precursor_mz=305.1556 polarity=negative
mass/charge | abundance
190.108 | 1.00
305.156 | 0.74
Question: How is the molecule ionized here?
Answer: [M-H]-
Question: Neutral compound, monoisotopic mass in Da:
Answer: 306.1627
Question: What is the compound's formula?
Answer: C14H22N6S
Question: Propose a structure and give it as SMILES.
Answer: C1CCn2c(nnc2C(C)Nc2nc(C(C)(C)C)ns2)C1
Question: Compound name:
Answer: 3-tert-butyl-N-(1-{5H,6H,7H,8H-[1,2,4]triazolo[4,3-a]pyridin-3-yl}ethyl)-1,2,4-thiadiazol-5-amine
Question: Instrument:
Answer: Bruker timsTOF Pro 2
Question: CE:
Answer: 20/40/60 eV combined
Question: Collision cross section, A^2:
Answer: 197.5
